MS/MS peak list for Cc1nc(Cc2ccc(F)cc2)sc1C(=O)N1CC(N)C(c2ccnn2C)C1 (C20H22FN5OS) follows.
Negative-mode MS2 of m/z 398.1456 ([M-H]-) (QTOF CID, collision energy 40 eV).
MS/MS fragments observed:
- 134.0411,"388"
- 174.0726,"32"
- 191.0212,"25"
- 205.0359,"21"
- 206.0447,"556"
- 233.0323,"95"
- 234.0402,"39"
- 245.0554,"30"
- 398.1456,"999"
Ion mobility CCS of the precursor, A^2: 203.0
